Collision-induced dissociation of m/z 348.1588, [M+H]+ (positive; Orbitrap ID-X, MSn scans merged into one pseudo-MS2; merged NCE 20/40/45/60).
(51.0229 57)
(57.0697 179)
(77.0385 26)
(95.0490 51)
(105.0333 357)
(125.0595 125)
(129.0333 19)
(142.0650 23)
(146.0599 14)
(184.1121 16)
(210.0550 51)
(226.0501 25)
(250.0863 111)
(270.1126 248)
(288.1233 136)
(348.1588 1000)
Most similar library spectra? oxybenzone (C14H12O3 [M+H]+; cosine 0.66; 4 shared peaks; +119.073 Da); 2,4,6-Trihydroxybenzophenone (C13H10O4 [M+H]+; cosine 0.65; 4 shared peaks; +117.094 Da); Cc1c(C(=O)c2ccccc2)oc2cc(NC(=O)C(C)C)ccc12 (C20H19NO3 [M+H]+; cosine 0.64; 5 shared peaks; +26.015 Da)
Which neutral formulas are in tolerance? C12H27F2N3O2S2 (+0.7 ppm), C20H23F2NS (-1.2 ppm), C22H21NO3 (-1.8 ppm), C13H23FN5O3P (-2.1 ppm), C14H23ClFN5O2 (-2.6 ppm); 28 CHNOPSFCl formulas within 5 ppm
So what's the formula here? C22H21NO3
What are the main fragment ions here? 270.1126 C16H16NO3+; 105.0333 C7H5O+; 57.0697 C4H9+
What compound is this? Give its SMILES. CCCCc1c(O)[nH]c(-c2ccccc2)c(C(=O)c2ccccc2)c1=O
